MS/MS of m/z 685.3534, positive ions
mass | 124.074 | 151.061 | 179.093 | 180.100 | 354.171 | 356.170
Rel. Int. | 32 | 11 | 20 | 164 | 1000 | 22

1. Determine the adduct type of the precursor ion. [2M+Na]+
2. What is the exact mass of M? 331.1817
3. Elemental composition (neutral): C16H29NO4S
4. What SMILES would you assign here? CC(C(=O)NCC1CCCO1)S(=O)(=O)C1CCC(C)(C)CC1
5. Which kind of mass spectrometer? Bruker timsTOF Pro 2
6. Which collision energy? stepped 20/40/60 eV
7. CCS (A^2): 258.6
